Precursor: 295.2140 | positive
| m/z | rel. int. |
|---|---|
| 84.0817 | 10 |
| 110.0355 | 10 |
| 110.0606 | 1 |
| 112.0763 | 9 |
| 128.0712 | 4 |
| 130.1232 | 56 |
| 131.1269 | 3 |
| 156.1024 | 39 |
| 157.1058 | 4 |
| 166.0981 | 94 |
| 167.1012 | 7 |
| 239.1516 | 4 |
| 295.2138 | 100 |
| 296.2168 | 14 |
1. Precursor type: [M+H]+
2. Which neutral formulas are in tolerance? C13H31N2O3P (-1.7 ppm), C15H26N4O2 (+3.9 ppm), C10H24F2N8 (-8.4 ppm), C20H26N2 (-9.8 ppm); 11 CHNOPSFCl formulas within 10 ppm
3. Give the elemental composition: C15H26N4O2
4. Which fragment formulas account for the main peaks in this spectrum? 166.0981 C8H12N3O+; 156.1024 C8H14NO2+; 130.1232 C7H16NO+; 110.0355 C4H4N3O+; 84.0817 C5H10N+
5. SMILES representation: CCOCC1CCN(C(=O)Nc2cnn(CC(C)C)c2)C1
6. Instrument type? Bruker timsTOF Pro 2
7. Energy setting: 20 eV
8. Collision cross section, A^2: 182.8
